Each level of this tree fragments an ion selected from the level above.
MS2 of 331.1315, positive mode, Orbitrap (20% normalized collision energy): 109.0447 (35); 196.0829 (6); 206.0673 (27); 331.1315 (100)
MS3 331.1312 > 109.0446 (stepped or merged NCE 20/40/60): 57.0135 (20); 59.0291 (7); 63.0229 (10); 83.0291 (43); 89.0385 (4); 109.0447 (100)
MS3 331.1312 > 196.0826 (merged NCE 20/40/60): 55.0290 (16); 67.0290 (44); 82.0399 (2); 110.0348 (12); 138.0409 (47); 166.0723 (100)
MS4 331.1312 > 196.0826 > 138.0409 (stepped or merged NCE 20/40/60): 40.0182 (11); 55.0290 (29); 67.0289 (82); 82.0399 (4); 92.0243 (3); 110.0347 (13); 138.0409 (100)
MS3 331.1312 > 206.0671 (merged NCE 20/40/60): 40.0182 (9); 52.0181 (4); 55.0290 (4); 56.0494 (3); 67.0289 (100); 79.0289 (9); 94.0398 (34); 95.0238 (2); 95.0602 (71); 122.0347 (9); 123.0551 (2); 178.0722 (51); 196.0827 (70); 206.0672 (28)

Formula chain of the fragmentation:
C15H16FN6O2+ -(C8H10N6O2)-> C7H6F+
C15H16FN6O2+ -(C7H8FN)-> C8H8N5O2+
- Fragmented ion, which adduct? [M+H]+
- Molecular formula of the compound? C15H15FN6O2
- Structure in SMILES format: CCn1nnc2c(=O)n(CC(=O)NCc3ccc(F)cc3)cnc21
